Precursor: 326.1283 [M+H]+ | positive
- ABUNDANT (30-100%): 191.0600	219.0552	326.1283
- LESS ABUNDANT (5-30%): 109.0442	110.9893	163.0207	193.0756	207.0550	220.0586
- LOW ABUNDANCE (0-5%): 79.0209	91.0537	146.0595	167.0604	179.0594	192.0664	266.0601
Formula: C21H15N3O
Precursor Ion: C21H16N3O+
Smiles: Cc1ccccc1NC(=O)c1cc(C#N)c2c3ccccc3ccn12
Instrument: Orbitrap ID-X
Collision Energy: NCE 20/30/60 merged
